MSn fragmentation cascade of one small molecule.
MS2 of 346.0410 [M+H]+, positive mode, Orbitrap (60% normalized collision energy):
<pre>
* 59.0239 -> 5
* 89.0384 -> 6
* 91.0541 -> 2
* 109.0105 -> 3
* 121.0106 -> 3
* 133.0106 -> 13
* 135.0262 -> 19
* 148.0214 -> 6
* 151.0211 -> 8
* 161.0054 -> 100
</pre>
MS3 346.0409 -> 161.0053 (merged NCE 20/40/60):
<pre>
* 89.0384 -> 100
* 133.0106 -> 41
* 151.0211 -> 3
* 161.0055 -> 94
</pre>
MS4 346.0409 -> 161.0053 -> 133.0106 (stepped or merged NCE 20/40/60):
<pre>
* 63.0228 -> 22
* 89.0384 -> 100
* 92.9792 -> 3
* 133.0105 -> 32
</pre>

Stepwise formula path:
C16H13ClN3O2S+ -(C7H8ClN3O)-> C9H5OS+ -(CO)-> C8H5S+
Which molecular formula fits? C16H12ClN3O2S
Give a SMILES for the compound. O=C(NNC(=O)c1csc2ccccc12)Nc1cccc(Cl)c1
